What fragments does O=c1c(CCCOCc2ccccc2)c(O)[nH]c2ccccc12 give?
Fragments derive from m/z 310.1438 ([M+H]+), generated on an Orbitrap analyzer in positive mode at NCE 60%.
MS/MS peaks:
[55.0176 5] C3H3O+, [65.0383 3],
[91.0539 100] C7H7+, [120.0442 5],
[146.0598 4] C9H8NO+, [174.0550 58] C10H8NO2+,
[184.0761 3] C12H10NO+, [202.0864 11] C12H12NO2+
